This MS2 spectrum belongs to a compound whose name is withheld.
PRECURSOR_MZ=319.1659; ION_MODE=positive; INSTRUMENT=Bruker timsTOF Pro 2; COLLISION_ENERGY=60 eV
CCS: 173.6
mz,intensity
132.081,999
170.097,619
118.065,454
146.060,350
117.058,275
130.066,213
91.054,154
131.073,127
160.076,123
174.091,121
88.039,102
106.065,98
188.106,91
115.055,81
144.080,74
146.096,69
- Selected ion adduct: [M+H]+
- Determine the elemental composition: C17H22N2O4
- Structural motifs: carboxylic acid; amide; lactam; benzene ring
- What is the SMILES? CN(CCC(=O)O)C(=O)CCCN1C(=O)CCc2ccccc21
